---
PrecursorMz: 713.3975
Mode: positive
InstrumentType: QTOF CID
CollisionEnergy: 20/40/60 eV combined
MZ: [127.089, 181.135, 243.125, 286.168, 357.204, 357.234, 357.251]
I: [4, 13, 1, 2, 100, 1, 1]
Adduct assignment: [2M+H]+
What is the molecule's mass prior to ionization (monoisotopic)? 356.1961
Neutral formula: C18H24N6O2
How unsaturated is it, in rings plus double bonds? 10
Molecular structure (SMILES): C1CN(C2CCN(C)C2=O)CCC1NC(=O)c1ccnc2c1ncn2C
